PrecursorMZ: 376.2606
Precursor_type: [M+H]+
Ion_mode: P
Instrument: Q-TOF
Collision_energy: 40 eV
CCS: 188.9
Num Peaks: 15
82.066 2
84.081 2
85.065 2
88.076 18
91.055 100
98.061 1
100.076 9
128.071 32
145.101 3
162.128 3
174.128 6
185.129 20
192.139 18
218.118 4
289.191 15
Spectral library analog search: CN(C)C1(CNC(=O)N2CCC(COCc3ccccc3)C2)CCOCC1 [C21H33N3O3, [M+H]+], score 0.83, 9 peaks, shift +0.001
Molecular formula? C21H33N3O3
Precursor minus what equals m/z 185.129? C12H17NO
What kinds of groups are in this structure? tertiary amine; urea; benzene ring; morpholine; pyrrolidine
Structure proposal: CC(C)(CNC(=O)N1CCC(COCc2ccccc2)C1)N1CCOCC1
